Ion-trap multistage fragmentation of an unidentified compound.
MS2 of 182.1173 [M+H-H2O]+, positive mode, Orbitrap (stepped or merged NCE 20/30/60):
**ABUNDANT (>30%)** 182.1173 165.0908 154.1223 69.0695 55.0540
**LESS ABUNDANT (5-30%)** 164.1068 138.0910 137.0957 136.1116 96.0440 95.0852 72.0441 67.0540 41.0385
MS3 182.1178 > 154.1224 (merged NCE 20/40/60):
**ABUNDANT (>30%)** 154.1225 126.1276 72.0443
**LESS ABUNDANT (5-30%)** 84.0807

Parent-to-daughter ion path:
C10H16NO2+ -(CO)-> C9H16NO+
Q: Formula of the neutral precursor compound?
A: C10H17NO3
Q: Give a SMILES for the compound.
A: C1(C(=O)O)CC(=O)NC(CC(C)C)C1
Q: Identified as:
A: 2-(2-methylpropyl)-6-oxopiperidine-4-carboxylic acid
